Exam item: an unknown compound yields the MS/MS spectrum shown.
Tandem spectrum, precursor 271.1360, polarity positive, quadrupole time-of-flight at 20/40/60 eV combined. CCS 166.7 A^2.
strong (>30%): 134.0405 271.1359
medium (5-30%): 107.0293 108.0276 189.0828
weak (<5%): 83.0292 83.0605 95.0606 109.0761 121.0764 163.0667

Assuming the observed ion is [M+H]+, M is 271.1360 - 1.0073 = 270.1287 Da.
Got 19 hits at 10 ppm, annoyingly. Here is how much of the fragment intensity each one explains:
C12H16F2N4O -1.8 ppm, 86%
C15H15FN4 +2.4 ppm, 97%
C14H20ClFN2 -4.4 ppm, 24%
Chosen: C15H15FN4. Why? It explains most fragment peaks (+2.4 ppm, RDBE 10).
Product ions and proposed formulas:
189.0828 C11H10FN2+, loss of C4H6N2
134.0405 C8H5FN+, loss of C7H11N3
121.0764 C7H9N2+, loss of C8H7FN2
109.0761 C6H9N2+, loss of C9H7FN2
107.0293 C7H4F+, loss of C8H12N4
Note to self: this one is c1(C)cnn(C2CN(Cc3ccc(C#N)cc3F)C2)c1, C15H15FN4.
